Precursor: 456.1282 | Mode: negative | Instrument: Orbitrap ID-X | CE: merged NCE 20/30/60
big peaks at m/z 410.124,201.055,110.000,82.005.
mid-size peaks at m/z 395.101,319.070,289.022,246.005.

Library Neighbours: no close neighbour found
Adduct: [M+HCOO]-
Formula: C22H21NO7
Neutral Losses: CH2O2 (formic acid from the adduct) to 410.124
Smiles: COc1cc(NC(=O)c2cc(=O)c(OCc3ccccc3)co2)cc(OC)c1OC
